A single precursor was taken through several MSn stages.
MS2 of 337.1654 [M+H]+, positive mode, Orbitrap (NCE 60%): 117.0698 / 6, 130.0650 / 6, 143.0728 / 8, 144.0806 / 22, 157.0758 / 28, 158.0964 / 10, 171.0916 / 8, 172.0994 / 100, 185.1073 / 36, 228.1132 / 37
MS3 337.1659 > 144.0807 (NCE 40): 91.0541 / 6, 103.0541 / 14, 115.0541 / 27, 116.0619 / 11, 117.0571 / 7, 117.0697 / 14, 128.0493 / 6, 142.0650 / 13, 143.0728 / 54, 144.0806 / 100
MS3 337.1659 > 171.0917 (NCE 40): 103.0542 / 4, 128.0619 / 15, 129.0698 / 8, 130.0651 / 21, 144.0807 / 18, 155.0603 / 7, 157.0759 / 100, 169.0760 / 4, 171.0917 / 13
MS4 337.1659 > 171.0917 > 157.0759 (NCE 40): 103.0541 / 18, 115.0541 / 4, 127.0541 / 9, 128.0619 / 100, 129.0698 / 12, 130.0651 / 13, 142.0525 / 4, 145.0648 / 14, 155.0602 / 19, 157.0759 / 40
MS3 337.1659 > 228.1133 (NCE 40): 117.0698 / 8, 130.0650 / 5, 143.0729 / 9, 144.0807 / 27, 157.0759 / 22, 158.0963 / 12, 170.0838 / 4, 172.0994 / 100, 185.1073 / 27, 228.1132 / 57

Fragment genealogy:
C19H21N4O2+ -(C8H10N2O2)-> C11H11N2+ -(CH2)-> C10H9N2+
C19H21N4O2+ -(C6H7NO)-> C13H14N3O+
Molecular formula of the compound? C19H20N4O2. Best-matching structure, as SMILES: Cn1nccc1-c1ccc(CCNC(=O)c2cc(C3CC3)on2)cc1. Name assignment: 5-cyclopropyl-N-{2-[4-(1-methyl-1H-pyrazol-5-yl)phenyl]ethyl}-1,2-oxazole-3-carboxamide.
